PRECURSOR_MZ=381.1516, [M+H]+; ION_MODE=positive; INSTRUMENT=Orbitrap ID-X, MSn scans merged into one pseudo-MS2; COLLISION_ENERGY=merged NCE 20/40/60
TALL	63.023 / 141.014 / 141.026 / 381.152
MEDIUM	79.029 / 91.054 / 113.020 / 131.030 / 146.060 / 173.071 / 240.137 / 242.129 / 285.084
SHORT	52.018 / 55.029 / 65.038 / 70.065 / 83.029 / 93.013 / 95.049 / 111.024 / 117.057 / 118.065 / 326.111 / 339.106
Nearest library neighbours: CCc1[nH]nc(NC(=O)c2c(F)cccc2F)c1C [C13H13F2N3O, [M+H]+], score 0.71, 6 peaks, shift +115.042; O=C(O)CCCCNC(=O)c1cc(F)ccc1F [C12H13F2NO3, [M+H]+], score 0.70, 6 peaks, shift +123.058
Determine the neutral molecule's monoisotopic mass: 380.1449
Formula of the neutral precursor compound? C21H18F2N4O
Product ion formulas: 141.014 C7H3F2O+, 113.020 C6H3F2+, 79.029 C4H3N2+, 70.065 C4H8N+
Do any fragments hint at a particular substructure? 70.065 = pyrrolinium (proline/pyrrolidine immonium)
Can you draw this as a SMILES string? O=C(Nc1ccc(-c2ccc(N3CCCC3)nn2)cc1)c1ccc(F)cc1F
